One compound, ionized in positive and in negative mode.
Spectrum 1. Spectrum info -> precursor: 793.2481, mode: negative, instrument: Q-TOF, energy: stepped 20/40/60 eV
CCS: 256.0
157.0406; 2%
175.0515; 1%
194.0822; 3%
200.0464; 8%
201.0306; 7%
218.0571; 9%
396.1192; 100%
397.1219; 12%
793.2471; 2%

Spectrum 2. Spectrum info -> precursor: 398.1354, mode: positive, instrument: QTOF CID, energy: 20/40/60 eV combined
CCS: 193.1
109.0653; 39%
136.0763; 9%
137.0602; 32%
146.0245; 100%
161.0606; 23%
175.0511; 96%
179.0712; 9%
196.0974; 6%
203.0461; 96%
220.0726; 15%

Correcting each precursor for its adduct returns 397.1277 from 793.2481 as [2M-H]-; 397.1281 from 398.1354 as [M+H]+.
{"formula": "C20H19N3O6", "fragments": "from the [2M-H]- precursor, 396.1192 C20H18N3O6-, 218.0571 C10H8N3O3-, 201.0306 C10H5N2O3-, 200.0464 C10H6N3O2-, 194.0822 C10H12NO3-", "smiles": "COc1cccc(C(CC(=O)O)NC(=O)Cn2c(=O)[nH]c3ccccc3c2=O)c1"}
